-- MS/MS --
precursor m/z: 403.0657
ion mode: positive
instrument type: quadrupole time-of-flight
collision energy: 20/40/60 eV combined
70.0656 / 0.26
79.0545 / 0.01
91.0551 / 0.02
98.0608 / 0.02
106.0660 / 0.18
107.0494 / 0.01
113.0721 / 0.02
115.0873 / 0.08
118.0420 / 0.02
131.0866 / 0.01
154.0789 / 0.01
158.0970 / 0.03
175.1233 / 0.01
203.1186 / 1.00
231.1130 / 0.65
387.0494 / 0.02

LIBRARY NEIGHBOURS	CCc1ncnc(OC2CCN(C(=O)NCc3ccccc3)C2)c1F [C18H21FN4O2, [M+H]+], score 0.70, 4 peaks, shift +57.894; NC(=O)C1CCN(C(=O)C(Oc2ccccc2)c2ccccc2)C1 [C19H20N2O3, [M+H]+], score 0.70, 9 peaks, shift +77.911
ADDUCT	[M+H]+
FORMULA	C19H19BrN2O3
NAME	2-(4-bromophenoxy)-N-(2-oxopiperidin-3-yl)-2-phenylacetamide
SMILES	O=C1NCCCC1NC(=O)C(Oc1ccc(Br)cc1)c1ccccc1
